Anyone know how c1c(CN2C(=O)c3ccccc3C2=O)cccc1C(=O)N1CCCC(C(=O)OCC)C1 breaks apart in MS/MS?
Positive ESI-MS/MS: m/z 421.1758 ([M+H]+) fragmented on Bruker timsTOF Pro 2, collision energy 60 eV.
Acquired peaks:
strong (>30%): 236.0711 [C15H10NO2+] 130.0292 [C8H4NO+]
medium (5-30%): 264.0672 [C16H10NO3+] 208.0766 [C14H10NO+] 180.0815 [C13H10N+] 160.0400 [C9H6NO2+] 133.0293 [C8H5O2+] 102.0345 [C7H4N+]
weak (<5%): 165.0706 153.0702 89.0392 [C7H5+]
CCS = 200.0
